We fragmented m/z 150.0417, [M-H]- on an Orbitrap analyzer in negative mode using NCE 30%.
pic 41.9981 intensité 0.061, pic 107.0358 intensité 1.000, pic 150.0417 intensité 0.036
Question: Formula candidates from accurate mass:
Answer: C5H13NS2 (+0.2 ppm), C5H5N5O (-2.9 ppm)
Question: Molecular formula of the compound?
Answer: C5H5N5O
Question: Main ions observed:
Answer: 107.0358 C4H3N4-, 41.9981 CNO-
Question: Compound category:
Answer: Triazines / Triazinones
Question: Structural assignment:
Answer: Nc1nc(=O)n2ccnc2[nH]1
